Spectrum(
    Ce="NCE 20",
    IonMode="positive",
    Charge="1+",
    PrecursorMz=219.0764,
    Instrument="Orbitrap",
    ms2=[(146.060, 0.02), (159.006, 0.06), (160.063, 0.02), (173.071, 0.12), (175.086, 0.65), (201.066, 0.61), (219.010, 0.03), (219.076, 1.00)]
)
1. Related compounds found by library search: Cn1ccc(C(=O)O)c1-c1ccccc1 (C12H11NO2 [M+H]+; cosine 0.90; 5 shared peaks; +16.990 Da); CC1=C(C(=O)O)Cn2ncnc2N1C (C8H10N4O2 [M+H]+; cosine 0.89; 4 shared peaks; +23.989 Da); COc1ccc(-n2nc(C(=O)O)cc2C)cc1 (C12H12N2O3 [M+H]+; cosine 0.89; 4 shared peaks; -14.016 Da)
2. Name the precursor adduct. [M+H]+
3. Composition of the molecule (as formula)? C11H10N2O3
4. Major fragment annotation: 201.066 C11H9N2O2+, 175.086 C10H11N2O+, 173.071 C10H9N2O+
5. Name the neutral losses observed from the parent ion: H2O (water) to 201.066, CO2 (carbon dioxide) to 175.086, CH2O2 (formic acid (or H2O + CO)) to 173.071
6. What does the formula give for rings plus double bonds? 8
7. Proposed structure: Cn1nc(CC(=O)O)c2ccccc2c1=O
